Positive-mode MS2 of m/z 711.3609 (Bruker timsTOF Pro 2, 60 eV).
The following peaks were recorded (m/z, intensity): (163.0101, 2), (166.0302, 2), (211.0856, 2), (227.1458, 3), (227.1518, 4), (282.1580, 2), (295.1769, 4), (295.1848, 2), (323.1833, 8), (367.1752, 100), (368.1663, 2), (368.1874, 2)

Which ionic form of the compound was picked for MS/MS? [2M+Na]+
Deduce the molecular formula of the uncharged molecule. C18H24N4O3
Structural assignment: Cc1nn(CC(=O)N2CCCN(Cc3ccccc3)CC2C)c(=O)o1
Which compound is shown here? 3-[2-(4-benzyl-2-methyl-1,4-diazepan-1-yl)-2-oxoethyl]-5-methyl-2,3-dihydro-1,3,4-oxadiazol-2-one
